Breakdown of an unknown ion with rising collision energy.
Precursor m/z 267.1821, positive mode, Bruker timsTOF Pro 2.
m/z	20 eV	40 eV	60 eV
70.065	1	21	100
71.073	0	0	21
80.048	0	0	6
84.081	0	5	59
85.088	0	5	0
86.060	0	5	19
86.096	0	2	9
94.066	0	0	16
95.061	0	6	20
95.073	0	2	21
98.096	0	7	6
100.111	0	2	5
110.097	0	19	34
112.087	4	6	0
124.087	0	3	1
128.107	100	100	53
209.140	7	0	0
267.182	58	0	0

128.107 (C7H14NO+) dominates at low energy and 70.065 (C4H8N+) at high energy.
1. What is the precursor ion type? [M+H]+
2. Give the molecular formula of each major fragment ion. 128.107 C7H14NO+; 110.097 C7H12N+; 95.073 C6H9N+; 95.061 C5H7N2+; 94.066 C6H8N+; 86.060 C4H8NO+; 84.081 C5H10N+; 71.073 C4H9N+
3. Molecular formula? C13H22N4O2
4. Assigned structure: Cc1n[nH]c(C)c1NC(=O)CN1CC(C)OC(C)C1
